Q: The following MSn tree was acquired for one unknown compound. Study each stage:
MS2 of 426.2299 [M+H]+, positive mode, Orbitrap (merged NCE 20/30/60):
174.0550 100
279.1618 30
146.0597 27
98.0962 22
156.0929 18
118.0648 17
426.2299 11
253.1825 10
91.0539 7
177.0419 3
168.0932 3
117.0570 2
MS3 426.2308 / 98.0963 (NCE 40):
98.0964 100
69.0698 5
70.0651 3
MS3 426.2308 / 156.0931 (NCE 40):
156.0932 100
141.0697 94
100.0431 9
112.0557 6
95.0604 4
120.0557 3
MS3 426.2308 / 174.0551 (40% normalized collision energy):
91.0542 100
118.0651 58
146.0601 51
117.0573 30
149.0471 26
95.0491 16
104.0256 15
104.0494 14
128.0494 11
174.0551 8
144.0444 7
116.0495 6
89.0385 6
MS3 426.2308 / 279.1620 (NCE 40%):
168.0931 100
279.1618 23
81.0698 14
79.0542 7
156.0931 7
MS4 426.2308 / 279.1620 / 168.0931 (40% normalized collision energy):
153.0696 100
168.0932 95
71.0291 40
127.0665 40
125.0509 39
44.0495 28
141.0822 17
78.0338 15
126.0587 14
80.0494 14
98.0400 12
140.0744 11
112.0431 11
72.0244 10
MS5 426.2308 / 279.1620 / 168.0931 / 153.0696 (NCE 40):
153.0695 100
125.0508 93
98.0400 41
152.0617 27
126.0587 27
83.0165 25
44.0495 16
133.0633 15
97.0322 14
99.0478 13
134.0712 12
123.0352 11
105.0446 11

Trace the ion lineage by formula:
C23H29FN5O2+, minus C17H17FN4O2 gives C6H12N+
C23H29FN5O2+, minus C16H18N2O2 gives C7H11FN3+
C23H29FN5O2+, minus C13H21FN4 gives C10H8NO2+
C23H29FN5O2+, minus C9H9NO gives C14H20FN4O+, minus C6H9NO gives C8H11FN3+, minus CH3 gives C7H8FN3+
FORMULA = C23H28FN5O2
SMILES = CCc1ncnc(N(C)CC2CCN(C(=O)c3[nH]c4ccccc4c3OC)CC2)c1F
